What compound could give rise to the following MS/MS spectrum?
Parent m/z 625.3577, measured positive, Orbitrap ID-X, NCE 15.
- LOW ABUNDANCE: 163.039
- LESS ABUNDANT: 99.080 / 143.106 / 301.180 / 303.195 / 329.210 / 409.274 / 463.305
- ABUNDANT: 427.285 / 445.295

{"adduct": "[M+H-H2O]+", "fragments": "463.305 C27H43O6+, 445.295 C27H41O5+, 427.285 C27H39O4+, 303.195 C19H27O3+, 301.180 C19H25O3+", "formula": "C33H54O12", "np_class": "Terpenoids; Steroids", "groups": "ketone, alcohol, glycoside, steroid-type tetracycle", "smiles": "CC(C)(CCC(O)C(C)(O)C1CCC2(O)C3=CC(=O)C4CC(O)C(O)CC4(C)C3CCC12C)OC1OC(CO)C(O)C(O)C1O", "reported_from": "Rhaponticum carthamoides, Pfaffia iresinoides"}
